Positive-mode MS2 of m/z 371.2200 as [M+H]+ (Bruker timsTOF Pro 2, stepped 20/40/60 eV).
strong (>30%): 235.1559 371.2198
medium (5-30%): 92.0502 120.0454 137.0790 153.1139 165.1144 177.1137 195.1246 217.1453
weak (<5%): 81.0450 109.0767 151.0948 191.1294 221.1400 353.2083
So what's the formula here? C19H26N6O2. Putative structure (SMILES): CCN(C)c1cc(N2CC(O)CC2CNC(=O)c2ccnc(C)c2)ncn1.
